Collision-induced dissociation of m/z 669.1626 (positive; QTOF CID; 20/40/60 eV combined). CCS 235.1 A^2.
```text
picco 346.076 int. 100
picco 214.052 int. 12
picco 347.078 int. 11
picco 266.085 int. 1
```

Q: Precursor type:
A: [2M+Na]+
Q: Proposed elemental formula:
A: C12H21NO5S2
Q: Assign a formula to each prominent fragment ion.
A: 214.052 C9H12NO3S+
Q: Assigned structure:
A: CS(=O)(=O)C1CCN(C(=O)CS(=O)(=O)C2CCCC2)C1
